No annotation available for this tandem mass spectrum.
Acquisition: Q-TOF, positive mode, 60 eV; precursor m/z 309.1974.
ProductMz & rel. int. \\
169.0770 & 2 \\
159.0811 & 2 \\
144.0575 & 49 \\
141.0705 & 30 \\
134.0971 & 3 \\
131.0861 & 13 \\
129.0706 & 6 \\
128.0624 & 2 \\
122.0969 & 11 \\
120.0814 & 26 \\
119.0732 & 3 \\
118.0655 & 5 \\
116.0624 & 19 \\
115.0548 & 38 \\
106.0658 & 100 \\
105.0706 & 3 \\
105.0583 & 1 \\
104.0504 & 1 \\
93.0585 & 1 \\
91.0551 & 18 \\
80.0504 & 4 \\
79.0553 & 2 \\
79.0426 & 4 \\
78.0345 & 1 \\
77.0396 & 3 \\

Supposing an [M+H]+ ion, M works out to 309.1974 - 1.0073 = 308.1901 Da.
15 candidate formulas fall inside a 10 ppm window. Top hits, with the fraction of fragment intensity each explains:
C17H25FN2O2 +0.4 ppm, 91%
C18H29O2P -1.3 ppm, 43%
C20H24N2O +4.1 ppm, 98%
C17H28N2OS -6.8 ppm, 89%
C13H21FN8 +9.1 ppm, 83%
Assigned: C20H24N2O; ppm error +4.1; rings + double bonds 10.
How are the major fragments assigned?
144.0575 C10H8O+, loss of C10H17N2
141.0705 C11H9+, loss of C9H16N2O
131.0861 C10H11+, loss of C10H14N2O
122.0969 C8H12N+, loss of C12H13NO
120.0814 C8H10N+, loss of C12H15NO
116.0624 C9H8+, loss of C11H17N2O
115.0548 C9H7+, loss of C11H18N2O
106.0658 C7H8N+, loss of C13H17NO
91.0551 C7H7+, loss of C13H18N2O; benzyl/tropylium
Here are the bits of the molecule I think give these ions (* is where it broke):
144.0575 *C(=O)C1CC1c1ccccc1*
131.0861 *C1CC1c1ccccc1C
122.0969 *C(C)(C)c1ccncc1
120.0814 *C(C)(C)c1ccncc1
The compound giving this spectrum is N-[2-methyl-2-(pyridin-4-yl)propyl]-2-(2-methylphenyl)cyclopropane-1-carboxamide, C20H24N2O, SMILES C(NC(=O)C1CC1c1ccccc1C)C(C)(C)c1ccncc1.
